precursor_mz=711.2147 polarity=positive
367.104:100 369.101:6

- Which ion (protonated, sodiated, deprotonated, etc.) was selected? [2M+Na]+
- Formula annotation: C15H21ClN2O5
- Which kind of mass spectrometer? Bruker timsTOF Pro 2
- CE: 20 eV
- CCS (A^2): 252.8
